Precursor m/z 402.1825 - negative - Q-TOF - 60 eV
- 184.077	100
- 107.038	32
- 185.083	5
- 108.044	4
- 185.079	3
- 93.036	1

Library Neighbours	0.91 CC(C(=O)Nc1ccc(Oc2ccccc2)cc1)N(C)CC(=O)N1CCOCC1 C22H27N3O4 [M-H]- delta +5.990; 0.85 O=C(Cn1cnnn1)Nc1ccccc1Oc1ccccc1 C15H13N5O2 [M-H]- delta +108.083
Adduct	[M-H]-
Candidate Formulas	C24H25N3O3 (+0.5 ppm), C18H26N7O2P (+3.0 ppm), C24H25F4N (-6.3 ppm), C12H22F5N9O (+7.5 ppm), C19H23F2N7O (-8.5 ppm); 96 CHNOPSFCl formulas within 10 ppm
Formula	C24H25N3O3
Fragments	184.077 C12H10NO-; 107.038 C6H5NO-
Smiles	O=C(CN1CCN(c2ccc(O)cc2)CC1)Nc1ccccc1Oc1ccccc1
